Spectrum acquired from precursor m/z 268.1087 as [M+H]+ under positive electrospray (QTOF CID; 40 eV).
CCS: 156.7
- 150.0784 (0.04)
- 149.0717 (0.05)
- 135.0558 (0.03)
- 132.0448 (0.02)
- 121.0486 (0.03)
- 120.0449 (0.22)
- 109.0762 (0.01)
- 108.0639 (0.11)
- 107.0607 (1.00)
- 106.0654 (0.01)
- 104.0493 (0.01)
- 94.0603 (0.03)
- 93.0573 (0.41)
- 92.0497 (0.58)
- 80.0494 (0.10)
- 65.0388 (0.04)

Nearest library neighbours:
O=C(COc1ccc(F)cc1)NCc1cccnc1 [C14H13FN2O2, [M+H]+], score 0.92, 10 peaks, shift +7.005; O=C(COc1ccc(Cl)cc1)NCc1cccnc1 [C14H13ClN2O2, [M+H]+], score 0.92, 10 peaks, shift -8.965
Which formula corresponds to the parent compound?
C15H13N3O2
What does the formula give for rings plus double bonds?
11
Which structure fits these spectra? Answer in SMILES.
N#Cc1ccccc1OCC(=O)NCc1cccnc1
